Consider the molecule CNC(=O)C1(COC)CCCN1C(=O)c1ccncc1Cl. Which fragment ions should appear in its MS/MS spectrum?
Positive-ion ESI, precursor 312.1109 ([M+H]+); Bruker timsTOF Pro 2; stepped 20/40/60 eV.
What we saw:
312.112/1.00
139.990/0.64
253.074/0.53
114.011/0.39
111.995/0.33
114.092/0.33
82.065/0.25
Ion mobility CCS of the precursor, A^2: 173.3
